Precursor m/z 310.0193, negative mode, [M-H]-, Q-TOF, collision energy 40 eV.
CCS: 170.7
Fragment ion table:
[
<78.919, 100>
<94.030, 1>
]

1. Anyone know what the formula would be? C12H14BrN3O2
2. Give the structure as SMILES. CCCc1cc(C(=O)NCc2ccc(Br)o2)[nH]n1
